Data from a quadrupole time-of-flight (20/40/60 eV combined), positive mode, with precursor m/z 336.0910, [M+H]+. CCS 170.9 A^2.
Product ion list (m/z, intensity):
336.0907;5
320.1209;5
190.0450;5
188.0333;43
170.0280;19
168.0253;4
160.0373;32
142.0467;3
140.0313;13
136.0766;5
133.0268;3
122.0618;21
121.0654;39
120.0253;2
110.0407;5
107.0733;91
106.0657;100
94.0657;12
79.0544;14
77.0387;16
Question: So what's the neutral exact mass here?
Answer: 335.0827
Question: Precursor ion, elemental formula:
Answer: C16H18NO5S+
Question: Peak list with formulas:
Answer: 170.0280 C7H8NO2S+; 121.0654 C8H9O+; 107.0733 C7H9N+; 106.0657 C7H8N+; 77.0387 C6H5+
Question: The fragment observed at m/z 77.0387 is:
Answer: C6H5+
Question: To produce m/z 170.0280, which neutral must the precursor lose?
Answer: C9H10O3
Question: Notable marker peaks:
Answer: 121.0654 = methoxybenzyl, 77.0387 = phenyl
Question: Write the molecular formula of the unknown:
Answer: C16H17NO5S
Question: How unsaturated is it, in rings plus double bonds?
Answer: 9
Question: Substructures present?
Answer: carboxylic acid; methoxy; aniline nitrogen; sulfonamide; benzene ring
Question: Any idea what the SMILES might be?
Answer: COc1ccc(CC(=O)O)cc1S(=O)(=O)Nc1ccc(C)cc1
